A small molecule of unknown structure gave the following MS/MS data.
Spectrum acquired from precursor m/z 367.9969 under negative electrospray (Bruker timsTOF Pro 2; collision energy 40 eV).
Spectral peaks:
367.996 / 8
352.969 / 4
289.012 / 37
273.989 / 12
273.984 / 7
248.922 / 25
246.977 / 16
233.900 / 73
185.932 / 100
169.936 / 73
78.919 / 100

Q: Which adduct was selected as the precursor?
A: [M-H]-
Q: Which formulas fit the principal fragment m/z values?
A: 352.969 C14H12BrNO3S-, 248.922 C7H6BrO3S-, 169.936 C6H3BrO-, 78.919 Br-
Q: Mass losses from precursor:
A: CH3 (a methyl radical) to 352.969
Q: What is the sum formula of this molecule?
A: C15H16BrNO3S
Q: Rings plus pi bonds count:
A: 8
Q: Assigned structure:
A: CCc1ccccc1NS(=O)(=O)c1ccc(Br)c(OC)c1
